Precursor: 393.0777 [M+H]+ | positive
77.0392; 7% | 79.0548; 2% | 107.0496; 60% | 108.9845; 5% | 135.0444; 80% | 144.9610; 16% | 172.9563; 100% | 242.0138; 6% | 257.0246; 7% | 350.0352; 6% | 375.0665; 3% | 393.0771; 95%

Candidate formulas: C19H18Cl2N2O3 (+2.5 ppm), C19H18Cl2F4 (-4.5 ppm), C12H23Cl2FN4OS2 (+7.6 ppm); 209 CHNOPSFCl formulas within 10 ppm. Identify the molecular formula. C19H18Cl2N2O3. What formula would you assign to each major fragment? 172.9563 C7H3Cl2O+; 135.0444 C8H7O2+; 107.0496 C7H7O+. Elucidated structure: O=C(O)c1ccc(CN2CCN(C(=O)c3c(Cl)cccc3Cl)CC2)cc1. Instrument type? Bruker timsTOF Pro 2. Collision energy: 20/40/60 eV combined. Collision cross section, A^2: 195.3.
